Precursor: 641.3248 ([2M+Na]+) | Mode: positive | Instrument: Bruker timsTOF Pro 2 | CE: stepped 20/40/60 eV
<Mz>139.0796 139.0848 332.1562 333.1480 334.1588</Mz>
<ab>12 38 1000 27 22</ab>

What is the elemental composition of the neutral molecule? C13H22F3N3O2
Putative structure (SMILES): CC(NC(=O)NC(C1CCCC1)C(F)(F)F)C(=O)N(C)C
